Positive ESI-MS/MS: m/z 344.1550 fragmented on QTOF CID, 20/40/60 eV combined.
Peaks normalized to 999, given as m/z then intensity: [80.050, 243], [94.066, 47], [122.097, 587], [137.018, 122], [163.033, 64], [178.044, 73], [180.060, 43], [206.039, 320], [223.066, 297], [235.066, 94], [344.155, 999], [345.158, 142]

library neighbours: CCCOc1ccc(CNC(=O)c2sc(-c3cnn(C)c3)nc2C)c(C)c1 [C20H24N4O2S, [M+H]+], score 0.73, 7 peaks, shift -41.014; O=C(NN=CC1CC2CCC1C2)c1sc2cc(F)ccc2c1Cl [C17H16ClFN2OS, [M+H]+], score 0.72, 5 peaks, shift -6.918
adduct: [M+H]+
formula: C17H21N5OS
smiles: CCCn1ccc(CNC(=O)c2sc3nc(C)nc(N)c3c2C)c1
